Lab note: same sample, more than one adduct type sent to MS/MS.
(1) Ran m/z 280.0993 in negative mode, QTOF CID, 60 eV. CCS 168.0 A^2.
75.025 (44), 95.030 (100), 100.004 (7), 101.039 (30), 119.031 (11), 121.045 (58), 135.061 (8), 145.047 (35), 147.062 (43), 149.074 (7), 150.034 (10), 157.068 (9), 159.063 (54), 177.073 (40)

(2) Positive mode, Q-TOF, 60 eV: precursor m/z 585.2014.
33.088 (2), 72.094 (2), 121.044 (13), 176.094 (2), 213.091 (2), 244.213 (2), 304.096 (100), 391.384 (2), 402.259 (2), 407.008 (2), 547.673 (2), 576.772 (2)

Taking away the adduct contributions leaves 281.1066 from 280.0993 as [M-H]-; 281.1061 from 585.2014 as [2M+Na]+.
Formula	C14H16FNO4
Fragments	from the [2M+Na]+ precursor, 304.096 C14H16FNNaO4+, 121.044 C8H6F+
Smiles	O=C(O)CNC(=O)C1(c2cccc(F)c2)CCOCC1
